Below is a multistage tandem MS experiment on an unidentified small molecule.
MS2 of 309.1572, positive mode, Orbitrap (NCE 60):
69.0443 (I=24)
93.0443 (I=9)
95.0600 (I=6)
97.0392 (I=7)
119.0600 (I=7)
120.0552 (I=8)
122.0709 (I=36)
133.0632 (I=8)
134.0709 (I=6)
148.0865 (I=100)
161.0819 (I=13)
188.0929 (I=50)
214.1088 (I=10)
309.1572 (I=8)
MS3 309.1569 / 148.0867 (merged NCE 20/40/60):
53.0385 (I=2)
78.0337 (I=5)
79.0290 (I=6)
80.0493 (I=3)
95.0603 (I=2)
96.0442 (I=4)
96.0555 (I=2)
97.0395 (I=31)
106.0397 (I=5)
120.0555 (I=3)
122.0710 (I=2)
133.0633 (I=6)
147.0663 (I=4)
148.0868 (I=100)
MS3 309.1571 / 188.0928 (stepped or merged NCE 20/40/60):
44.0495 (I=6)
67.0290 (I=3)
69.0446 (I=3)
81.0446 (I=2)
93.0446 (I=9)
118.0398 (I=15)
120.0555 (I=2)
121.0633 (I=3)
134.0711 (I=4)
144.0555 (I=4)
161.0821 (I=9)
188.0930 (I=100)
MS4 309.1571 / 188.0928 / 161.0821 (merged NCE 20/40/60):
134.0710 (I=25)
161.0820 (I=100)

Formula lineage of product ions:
C15H17N8+, minus C7H7N5 gives C8H10N3+
C15H17N8+, minus C6H7N3 gives C9H10N5+, minus CHN gives C8H9N4+
{"adduct": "[M+H]+", "formula": "C15H16N8", "smiles": "c1cnc(N2CCN(c3cc(-n4ccnc4)ncn3)CC2)nc1", "name": "4-(1H-imidazol-1-yl)-6-[4-(pyrimidin-2-yl)piperazin-1-yl]pyrimidine"}
